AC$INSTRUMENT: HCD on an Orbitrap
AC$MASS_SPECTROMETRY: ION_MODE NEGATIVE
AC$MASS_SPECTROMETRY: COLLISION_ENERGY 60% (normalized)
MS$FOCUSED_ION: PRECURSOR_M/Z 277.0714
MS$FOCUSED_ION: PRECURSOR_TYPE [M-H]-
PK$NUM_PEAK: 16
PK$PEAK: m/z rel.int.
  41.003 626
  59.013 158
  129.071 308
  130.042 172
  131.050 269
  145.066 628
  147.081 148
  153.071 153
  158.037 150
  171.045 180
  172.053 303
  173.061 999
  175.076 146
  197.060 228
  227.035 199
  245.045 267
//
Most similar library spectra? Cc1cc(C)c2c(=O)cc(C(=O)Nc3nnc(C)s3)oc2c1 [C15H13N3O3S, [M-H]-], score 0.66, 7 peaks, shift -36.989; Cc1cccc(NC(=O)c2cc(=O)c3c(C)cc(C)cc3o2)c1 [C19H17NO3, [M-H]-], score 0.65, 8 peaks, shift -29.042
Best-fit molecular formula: C14H14O6
Formula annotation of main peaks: 173.061 C11H9O2-, 172.053 C11H8O2-, 145.066 C10H9O-, 129.071 C10H9-, 41.003 C2HO-
Number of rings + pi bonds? 8
Pathway, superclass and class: Shikimates and Phenylpropanoids > Coumarins > Isocoumarins
Structure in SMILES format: CC12CC(O)C(O)C=C1c1cc(O)cc(O)c1C(=O)O2
What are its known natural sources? Alternaria alternata
